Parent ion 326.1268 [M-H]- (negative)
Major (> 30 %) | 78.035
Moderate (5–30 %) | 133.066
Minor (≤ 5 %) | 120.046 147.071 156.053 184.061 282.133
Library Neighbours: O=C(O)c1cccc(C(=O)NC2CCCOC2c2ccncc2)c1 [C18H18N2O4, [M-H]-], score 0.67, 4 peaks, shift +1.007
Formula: C16H17N5O3
Fragments: 78.035 C5H4N-
Name: 5-{[1-(pyrimidin-2-yl)piperidin-4-yl]carbamoyl}pyridine-2-carboxylic acid
Smiles: O=C(NC1CCN(c2ncccn2)CC1)c1ccc(C(=O)O)nc1
Instrument: Bruker timsTOF Pro 2
Collision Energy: 60 eV
Ccs: 192.6
